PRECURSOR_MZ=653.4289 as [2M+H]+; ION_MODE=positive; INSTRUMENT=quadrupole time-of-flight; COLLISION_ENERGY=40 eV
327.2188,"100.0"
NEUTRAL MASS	326.2107
FORMULA	C19H26N4O
